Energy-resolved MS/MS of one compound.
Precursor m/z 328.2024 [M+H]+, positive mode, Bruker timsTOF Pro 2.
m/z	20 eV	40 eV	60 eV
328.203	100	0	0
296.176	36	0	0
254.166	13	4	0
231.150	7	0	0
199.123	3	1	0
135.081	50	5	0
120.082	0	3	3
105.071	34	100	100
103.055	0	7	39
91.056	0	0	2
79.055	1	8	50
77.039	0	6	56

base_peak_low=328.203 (C19H26N3O2+); base_peak_high=105.071 (C8H9+)
Main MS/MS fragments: 296.176 C18H22N3O+; 254.166 C16H20N3+; 135.081 C9H11O+; 105.071 C8H9+; 103.055 C8H7+; 79.055 C6H7+; 77.039 C6H5+
Formula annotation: C19H25N3O2
Write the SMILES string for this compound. COCc1cccc(Cn2nc(C)c(C3CCCC(=O)N3)c2C)c1
